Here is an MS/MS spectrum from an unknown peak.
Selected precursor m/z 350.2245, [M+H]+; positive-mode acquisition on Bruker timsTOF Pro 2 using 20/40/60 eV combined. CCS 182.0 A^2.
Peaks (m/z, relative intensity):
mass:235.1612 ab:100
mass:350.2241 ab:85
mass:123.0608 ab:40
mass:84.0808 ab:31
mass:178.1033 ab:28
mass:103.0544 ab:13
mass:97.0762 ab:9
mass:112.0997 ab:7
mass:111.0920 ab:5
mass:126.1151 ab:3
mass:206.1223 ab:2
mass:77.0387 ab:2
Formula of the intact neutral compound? C19H28FN3O2
Write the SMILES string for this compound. CC(C(=O)N1CCOCC1)N1CCN(CCc2ccccc2F)CC1
